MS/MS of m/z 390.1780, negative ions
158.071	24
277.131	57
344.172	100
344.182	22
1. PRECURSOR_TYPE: [M+HCOO]-
2. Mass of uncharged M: 345.1801
3. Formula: C17H23N5O3
4. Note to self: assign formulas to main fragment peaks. 344.172 C17H22N5O3-; 277.131 C13H17N4O3-; 158.071 C9H8N3-
5. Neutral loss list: CH2O2 (formic acid from the adduct) to 344.172
6. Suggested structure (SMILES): CN1CCOC(CNC(=O)c2conc2C2CC2)C1c1ccnn1C
7. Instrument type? Bruker timsTOF Pro 2
8. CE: stepped 20/40 eV
9. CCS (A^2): 190.8
